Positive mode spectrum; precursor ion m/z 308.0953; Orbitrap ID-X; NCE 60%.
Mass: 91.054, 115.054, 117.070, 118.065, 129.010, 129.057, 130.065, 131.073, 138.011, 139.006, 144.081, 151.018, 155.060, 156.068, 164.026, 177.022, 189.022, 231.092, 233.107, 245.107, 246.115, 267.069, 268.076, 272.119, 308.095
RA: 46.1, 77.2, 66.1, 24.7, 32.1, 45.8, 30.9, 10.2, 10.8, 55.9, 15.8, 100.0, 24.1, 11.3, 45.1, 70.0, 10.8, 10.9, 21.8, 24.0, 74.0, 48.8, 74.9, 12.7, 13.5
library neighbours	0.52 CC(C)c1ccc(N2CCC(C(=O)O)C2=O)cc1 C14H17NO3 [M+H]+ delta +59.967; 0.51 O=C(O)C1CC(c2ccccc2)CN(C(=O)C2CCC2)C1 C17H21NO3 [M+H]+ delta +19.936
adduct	[M+H]+
formula	C18H14ClN3
fragments	268.076 C16H13ClN2+, 267.069 C16H12ClN2+, 246.115 C17H14N2+, 245.107 C17H13N2+, 233.107 C16H13N2+, 177.022 C9H6ClN2+, 155.060 C10H7N2+, 91.054 C7H7+
groups	nitrile; benzene ring; pyrazole; aryl chloride
smiles	Clc1ccc(-n2nc(-c3ccc(C)cc3)cc2CC#N)cc1
